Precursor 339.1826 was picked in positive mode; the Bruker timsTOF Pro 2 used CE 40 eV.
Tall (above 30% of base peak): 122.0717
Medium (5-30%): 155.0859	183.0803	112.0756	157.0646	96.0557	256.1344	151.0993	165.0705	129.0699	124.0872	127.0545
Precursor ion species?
[M+H]+
Write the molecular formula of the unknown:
C19H22N4O2
Structure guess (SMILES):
N(CC(O)COc1ccc2ccccc2c1)C1CCc2ncnn2C1
